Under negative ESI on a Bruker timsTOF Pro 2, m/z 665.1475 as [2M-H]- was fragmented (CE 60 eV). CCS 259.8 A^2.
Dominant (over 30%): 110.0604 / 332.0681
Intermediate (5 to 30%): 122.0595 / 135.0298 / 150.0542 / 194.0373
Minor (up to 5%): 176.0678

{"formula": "C17H16ClNO4", "smiles": "c1c(CNC(=O)C2CC2c2cccc(Cl)c2)oc(C)c1C(=O)O"}
